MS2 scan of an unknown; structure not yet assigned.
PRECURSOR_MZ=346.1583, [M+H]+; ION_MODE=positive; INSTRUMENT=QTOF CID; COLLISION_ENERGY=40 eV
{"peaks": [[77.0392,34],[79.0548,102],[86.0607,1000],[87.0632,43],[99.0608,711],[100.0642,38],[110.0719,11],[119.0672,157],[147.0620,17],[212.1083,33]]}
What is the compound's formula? C15H21F2N3O4. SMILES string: C1(F)(F)CCCC(C(=O)N2CCOCC2c2noc(COC)n2)C1.
